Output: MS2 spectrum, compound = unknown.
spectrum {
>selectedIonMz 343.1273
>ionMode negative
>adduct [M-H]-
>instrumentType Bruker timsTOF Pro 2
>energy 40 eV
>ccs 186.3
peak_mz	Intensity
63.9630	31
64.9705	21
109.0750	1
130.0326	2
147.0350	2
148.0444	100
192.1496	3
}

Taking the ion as [M-H]-, the neutral mass is 343.1273 + 1.0073 = 344.1346 Da.
Mass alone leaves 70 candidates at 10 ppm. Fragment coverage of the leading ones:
C14H24N4O2S2 +1.5 ppm, 100%
C11H25FN4O3S2 -1.8 ppm, 98%
C12H26FN2O4PS +3.1 ppm, 99%
C11H22F2N4O4S +4.6 ppm, 100%
Equal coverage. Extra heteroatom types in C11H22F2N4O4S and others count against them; C14H24N4O2S2 stands (+1.5 ppm, RDBE 5).
With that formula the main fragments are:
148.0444 C5H10NO2S-, loss of C9H13N3S
64.9705 HO2S-, loss of C14H22N4S
63.9630 O2S-, loss of C14H23N4S
The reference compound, CCc1nsc(N2CCCC(S(=O)(=O)NC3CCCC3)C2)n1, has the formula C14H24N4O2S2.
